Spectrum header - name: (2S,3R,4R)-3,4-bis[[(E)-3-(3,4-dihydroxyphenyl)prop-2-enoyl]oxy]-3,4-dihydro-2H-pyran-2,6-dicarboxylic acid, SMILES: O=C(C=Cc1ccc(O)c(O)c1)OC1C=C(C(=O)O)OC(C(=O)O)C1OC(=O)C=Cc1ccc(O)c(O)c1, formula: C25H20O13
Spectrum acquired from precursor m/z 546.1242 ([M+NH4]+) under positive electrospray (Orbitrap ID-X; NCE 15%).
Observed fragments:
INTENSE (> 30 %)	349.0556 [C16H13O9+]
MODERATE (5–30 %)	163.0392 [C9H7O3+] / 169.0134 [C7H5O5+] / 181.0498 [C9H9O4+]
